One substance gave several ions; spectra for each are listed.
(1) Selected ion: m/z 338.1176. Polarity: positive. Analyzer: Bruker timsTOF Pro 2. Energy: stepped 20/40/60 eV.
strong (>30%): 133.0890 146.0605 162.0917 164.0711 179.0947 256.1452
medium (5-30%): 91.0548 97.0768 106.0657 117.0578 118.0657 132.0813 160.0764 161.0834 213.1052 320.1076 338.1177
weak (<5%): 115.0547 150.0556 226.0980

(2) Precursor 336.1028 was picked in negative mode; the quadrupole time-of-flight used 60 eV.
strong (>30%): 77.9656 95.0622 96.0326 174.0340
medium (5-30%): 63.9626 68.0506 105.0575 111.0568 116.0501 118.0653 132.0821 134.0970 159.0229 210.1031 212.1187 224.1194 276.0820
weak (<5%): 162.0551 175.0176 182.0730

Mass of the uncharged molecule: 337.1103 from 338.1176 as [M+H]+; 337.1101 from 336.1028 as [M-H]-.
FORMULA	C15H19N3O4S
FRAGMENTS	from the [M-H]- precursor, 174.0340 C5H8N3O2S-, 134.0970 C9H12N-, 116.0501 C8H6N-, 95.0622 C5H7N2-, 77.9656 NO2S-
SMILES	Cc1cnn(C)c1S(=O)(=O)Nc1c(C(=O)O)cccc1C(C)C
